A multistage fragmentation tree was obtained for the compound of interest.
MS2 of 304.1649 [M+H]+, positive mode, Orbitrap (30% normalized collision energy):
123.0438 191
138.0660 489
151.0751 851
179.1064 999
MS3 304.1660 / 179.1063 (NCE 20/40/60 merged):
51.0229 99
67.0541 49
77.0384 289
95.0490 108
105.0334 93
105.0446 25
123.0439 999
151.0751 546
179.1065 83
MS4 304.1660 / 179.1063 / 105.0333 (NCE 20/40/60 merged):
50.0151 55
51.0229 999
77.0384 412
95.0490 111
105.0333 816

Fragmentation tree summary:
C16H22N3O3+, minus C5H7N3O gives C11H15O2+, minus C4H10O gives C7H5O+
formula	C16H21N3O3
smiles	CCOc1ccc(CNc2nc(=O)cc(C)[nH]2)cc1OCC
